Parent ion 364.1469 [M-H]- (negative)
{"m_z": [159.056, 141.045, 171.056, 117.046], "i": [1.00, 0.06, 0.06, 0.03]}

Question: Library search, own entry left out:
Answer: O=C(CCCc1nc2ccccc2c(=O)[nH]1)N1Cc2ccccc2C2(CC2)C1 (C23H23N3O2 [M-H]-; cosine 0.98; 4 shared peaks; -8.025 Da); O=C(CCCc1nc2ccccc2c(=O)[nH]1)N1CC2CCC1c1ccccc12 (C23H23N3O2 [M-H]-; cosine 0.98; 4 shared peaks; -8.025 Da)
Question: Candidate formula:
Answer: C21H20FN3O2
Question: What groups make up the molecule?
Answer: amide, benzene ring, pyrimidine, aryl fluoride
Question: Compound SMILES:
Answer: O=C(CCCc1nc2ccccc2c(=O)[nH]1)N1CCc2cc(F)ccc2C1
Question: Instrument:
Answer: Bruker timsTOF Pro 2
Question: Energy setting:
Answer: 60 eV
Question: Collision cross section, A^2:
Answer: 186.9
